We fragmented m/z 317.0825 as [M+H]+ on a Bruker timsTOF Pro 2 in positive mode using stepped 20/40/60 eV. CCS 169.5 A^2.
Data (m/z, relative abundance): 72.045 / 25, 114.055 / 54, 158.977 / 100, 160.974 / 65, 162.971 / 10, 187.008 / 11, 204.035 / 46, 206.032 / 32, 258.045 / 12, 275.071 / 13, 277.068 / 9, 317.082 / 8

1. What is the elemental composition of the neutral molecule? C14H18Cl2N2O2
2. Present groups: amide, benzene ring, aryl chloride
3. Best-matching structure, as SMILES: CC(=O)NCCC(=O)NCC(C)c1c(Cl)cccc1Cl
4. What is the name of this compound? N-[2-(2,6-dichlorophenyl)propyl]-3-acetamidopropanamide
